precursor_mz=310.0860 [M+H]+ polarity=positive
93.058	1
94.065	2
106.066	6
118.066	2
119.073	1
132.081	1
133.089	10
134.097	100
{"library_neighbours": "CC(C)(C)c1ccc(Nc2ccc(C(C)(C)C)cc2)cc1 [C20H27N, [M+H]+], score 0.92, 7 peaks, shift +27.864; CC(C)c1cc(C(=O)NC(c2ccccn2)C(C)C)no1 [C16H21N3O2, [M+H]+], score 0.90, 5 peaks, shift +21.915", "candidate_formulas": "C7H14F3N3O7 (+1.1 ppm), C9H18ClF2NO6 (-1.1 ppm), C13H15N3O4S (+1.3 ppm); 57 CHNOPSFCl formulas within 10 ppm", "formula": "C13H15N3O4S", "rdbe": "8", "smiles": "C(=O)(O)C(C)(C)c1ccc(NS(=O)(=O)c2cnc[nH]2)cc1", "instrument": "Bruker timsTOF Pro 2", "collision_energy": "40 eV", "ccs": "166.4"}
